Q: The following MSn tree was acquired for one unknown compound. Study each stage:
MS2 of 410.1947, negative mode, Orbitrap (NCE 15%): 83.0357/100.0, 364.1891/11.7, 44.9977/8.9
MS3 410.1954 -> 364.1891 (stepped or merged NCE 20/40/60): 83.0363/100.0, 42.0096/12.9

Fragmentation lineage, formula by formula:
C20H24N7O3- -(CH2O2)-> C19H22N7O-
Ionized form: [M+HCOO]-. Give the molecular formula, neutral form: C19H23N7O. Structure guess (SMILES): Cc1nnnn1C(Cc1ccccc1)C(=O)NCc1cccc(N(C)C)n1.
